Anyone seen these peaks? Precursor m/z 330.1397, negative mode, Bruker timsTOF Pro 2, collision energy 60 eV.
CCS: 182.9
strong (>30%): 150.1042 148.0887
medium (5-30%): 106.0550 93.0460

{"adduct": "[M-H]-", "formula": "C16H21N5OS", "smiles": "O=C(Nc1nc(C2CCC2)cs1)N1CCC(c2ncc[nH]2)CC1"}
